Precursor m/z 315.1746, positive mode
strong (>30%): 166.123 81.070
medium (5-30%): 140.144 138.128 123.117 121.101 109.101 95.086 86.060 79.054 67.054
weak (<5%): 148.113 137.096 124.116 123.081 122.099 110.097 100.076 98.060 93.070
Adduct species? [M+H]+
Formula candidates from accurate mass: C15H26N2O3S (+2.9 ppm), C13H28F2N2S2 (+3.6 ppm), C14H28ClFO4 (+4.2 ppm), C13H28FO5P (+4.7 ppm); 32 CHNOPSFCl formulas within 10 ppm
Predicted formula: C15H26N2O3S
Putative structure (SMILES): O=C(NCC1CCS(=O)(=O)C1)N1CCC2(CCCCC2)C1
What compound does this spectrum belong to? N-[(1,1-dioxo-1lambda6-thiolan-3-yl)methyl]-2-azaspiro[4.5]decane-2-carboxamide
Which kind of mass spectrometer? Bruker timsTOF Pro 2
CE: 40 eV
Collision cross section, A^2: 178.5
